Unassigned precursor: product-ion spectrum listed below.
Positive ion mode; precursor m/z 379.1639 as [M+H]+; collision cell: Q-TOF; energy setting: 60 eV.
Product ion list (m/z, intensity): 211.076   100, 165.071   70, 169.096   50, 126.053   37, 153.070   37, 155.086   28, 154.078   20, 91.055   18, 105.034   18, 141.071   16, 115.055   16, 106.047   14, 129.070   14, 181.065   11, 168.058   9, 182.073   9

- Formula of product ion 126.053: C4H7F3N+
- Which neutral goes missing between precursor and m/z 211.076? C6H11F3N2
- Neutral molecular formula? C20H21F3N2O2
- What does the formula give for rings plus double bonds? 10
- Which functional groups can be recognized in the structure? amide, phenol, tertiary amine, benzene ring, piperazine, trifluoromethyl
- What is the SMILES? O=C(c1cc(Cc2ccccc2)ccc1O)N1CCN(CC(F)(F)F)CC1
